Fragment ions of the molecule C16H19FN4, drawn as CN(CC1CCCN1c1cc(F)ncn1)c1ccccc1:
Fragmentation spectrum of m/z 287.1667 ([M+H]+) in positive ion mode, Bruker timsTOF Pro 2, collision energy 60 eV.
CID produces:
**+++, over 30%** 97.020 126.046 138.046 152.062 180.093
**++, 5 to 30%** 77.014 82.066 99.036 105.045 114.047 124.031 125.051 132.056 150.047 151.054 164.062
CCS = 164.9
